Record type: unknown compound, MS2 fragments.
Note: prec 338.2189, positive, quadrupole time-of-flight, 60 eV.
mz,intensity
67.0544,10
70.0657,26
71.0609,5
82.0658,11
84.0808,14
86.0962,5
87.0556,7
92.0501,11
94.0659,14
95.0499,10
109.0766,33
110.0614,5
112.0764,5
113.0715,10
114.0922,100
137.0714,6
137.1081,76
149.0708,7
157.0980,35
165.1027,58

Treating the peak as [M+H]+ leaves a neutral of 338.2189 - 1.0073 = 337.2116 Da.
Against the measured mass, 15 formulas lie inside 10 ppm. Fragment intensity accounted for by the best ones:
C16H27N5O3 +0.7 ppm, 100%
C13H28FN5O4 -2.7 ppm, 84%
C10H28N9O2P +3.8 ppm, 82%
C14H24FN9 -6.7 ppm, 65%
C14H26F3N5O +7.9 ppm, 76%
Preferred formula C16H27N5O3 -- +0.7 ppm, RDBE 6, strongest fragment support.
Diagnostic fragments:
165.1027 C9H13N2O+, loss of C7H15N3O2
157.0980 C7H13N2O2+, loss of C9H15N3O
137.1081 C8H13N2+, loss of C8H15N3O3
114.0922 C6H12NO+, loss of C10H16N4O2
109.0766 C6H9N2+, loss of C10H19N3O3
Substructure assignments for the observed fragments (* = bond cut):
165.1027 *Cc1c(CC)c(CC)n[nH]c1=O
157.0980 *C(=O)NCCN1CCOCC1
114.0922 *CCN1CCOCC1
Record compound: 3-[(5,6-diethyl-3-oxo-2,3-dihydropyridazin-4-yl)methyl]-1-[2-(morpholin-4-yl)ethyl]urea [C16H27N5O3] CCc1n[nH]c(=O)c(CNC(=O)NCCN2CCOCC2)c1CC
